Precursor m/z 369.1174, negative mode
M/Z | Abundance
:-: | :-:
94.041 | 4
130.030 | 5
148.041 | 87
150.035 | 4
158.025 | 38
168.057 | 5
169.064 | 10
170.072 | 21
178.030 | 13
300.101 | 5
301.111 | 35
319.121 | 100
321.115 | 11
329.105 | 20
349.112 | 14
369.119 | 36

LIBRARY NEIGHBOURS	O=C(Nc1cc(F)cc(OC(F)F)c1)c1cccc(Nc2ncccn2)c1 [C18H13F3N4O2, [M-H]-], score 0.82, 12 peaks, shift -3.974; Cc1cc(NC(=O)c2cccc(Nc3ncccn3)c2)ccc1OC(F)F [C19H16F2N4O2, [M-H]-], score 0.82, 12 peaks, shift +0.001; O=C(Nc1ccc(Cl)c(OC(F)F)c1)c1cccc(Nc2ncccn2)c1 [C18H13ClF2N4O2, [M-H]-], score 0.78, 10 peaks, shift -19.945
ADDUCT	[M-H]-
CANDIDATE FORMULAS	C20H20FN2O2P (+0.1 ppm), C19H16F2N4O2 (+1.5 ppm), C12H13F3N10O (+5.6 ppm), C13H20F6O5 (+8.6 ppm); 118 CHNOPSFCl formulas within 10 ppm
FORMULA	C19H16F2N4O2
PRECURSOR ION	C19H15F2N4O2-
FRAGMENTS	349.112 C19H14FN4O2-; 329.105 C19H13N4O2-; 321.115 C18H14FN4O-; 319.121 C18H15N4O2-; 300.101 C18H12N4O-; 170.072 C10H8N3-; 158.025 C9H4NO2-; 148.041 C8H6NO2-
RDBE	13
SMILES	Cc1ccc(NC(=O)c2cccc(Nc3ncccn3)c2)cc1OC(F)F
INSTRUMENT	Bruker timsTOF Pro 2
COLLISION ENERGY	40 eV
CCS	194.6
